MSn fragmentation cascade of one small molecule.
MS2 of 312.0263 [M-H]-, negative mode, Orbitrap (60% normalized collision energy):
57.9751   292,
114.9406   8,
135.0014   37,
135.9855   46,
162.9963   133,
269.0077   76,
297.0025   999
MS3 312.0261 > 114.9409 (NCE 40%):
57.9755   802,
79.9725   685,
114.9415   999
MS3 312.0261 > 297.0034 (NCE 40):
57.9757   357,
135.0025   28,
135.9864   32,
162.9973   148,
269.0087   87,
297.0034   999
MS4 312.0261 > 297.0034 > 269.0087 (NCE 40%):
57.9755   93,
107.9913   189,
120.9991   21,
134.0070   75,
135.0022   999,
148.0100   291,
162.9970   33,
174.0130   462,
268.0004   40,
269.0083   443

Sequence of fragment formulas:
C15H10N3OS2- -(CH3)-> C14H7N3OS2- -(CO)-> C13H7N3S2-
Top-ranked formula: C15H11N3OS2. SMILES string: COc1ccc2nc(Nc3nc4ccccc4s3)sc2c1.
